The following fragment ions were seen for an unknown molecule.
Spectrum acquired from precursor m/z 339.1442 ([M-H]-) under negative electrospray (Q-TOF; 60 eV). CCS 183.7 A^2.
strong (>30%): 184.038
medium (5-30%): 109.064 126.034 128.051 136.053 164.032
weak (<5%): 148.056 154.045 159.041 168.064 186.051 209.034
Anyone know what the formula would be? C16H19F3N4O. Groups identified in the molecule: amide, aniline nitrogen, benzene ring, pyrazole, trifluoromethyl. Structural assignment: Cc1ccc(C(F)(F)F)cc1NCC(=O)Nc1c(C)nn(C)c1C.
